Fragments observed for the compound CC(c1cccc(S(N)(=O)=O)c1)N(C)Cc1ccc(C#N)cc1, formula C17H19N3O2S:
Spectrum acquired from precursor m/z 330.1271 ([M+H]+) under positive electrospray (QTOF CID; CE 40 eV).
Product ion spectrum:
79.9800:194[H2NO2S+] 103.0548:999[C8H7+] 104.0622:533[C8H8+] 105.0700:402[C8H9+] 116.0500:732[C8H6N+] 120.0812:303[C8H10N+] 167.0166:206[C8H7O2S+] 184.0434:715[C8H10NO2S+]
